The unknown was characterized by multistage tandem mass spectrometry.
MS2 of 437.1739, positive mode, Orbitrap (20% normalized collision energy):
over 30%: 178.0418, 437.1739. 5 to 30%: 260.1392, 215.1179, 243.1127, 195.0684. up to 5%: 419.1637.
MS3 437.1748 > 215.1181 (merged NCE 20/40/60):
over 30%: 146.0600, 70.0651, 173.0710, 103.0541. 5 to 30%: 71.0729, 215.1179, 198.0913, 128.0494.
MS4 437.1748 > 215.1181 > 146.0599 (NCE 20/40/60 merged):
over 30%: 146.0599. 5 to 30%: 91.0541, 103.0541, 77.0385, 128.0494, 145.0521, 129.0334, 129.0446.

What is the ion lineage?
C24H26ClN4O2+ -(C11H11ClN2O)-> C13H15N2O+
{"adduct": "[M+H]+", "formula": "C24H25ClN4O2", "class": "Benzodiazines", "smiles": "CC(C)Cn1nc(CC(=O)NCCc2c[nH]c3ccc(Cl)cc23)c2ccccc2c1=O"}
